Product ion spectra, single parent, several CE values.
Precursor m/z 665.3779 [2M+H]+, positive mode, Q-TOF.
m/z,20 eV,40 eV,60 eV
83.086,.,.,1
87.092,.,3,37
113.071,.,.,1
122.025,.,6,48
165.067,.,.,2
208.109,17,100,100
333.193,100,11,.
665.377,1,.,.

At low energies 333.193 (C17H25N4O3+) dominates the spectrum; 208.109 (C10H14N3O2+) does so at high energies.
fragments: 333.193 C17H25N4O3+; 208.109 C10H14N3O2+; 122.025 C6H4NO2+; 87.092 C4H11N2+
formula: C17H24N4O3
smiles: O=C(NC1CCCCC1)N1CCN(C(=O)c2ccc(O)nc2)CC1
name: N-cyclohexyl-4-(6-hydroxypyridine-3-carbonyl)piperazine-1-carboxamide
